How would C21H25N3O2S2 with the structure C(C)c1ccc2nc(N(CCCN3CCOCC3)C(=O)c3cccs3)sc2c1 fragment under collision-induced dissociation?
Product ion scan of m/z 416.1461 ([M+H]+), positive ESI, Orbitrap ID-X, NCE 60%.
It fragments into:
ions <- data.frame(mz = c(100.075, 110.990, 128.107),
  intensity = c(0.101, 1.000, 0.098))
